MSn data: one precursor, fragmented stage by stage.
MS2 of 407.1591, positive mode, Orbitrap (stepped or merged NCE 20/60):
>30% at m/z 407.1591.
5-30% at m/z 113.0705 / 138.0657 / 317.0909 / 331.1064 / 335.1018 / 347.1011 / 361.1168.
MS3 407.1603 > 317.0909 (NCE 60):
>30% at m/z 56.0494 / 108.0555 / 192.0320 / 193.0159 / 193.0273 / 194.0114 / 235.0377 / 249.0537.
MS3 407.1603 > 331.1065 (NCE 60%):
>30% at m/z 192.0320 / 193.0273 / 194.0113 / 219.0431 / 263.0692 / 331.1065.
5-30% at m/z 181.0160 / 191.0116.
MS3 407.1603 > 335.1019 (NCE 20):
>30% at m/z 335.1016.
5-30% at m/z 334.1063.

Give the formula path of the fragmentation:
C18H24ClN6O3+ -(C4H10O2)-> C14H14ClN6O+
C18H24ClN6O3+ -(C3H8O2)-> C15H16ClN6O+
C18H24ClN6O3+ -(C4H8O)-> C14H16ClN6O2+
{"adduct": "[M+H]+", "formula": "C18H23ClN6O3", "smiles": "COc1ccc(Cl)cc1Nc1nc(N2CCOCC2)nc(N2CCOCC2)n1"}
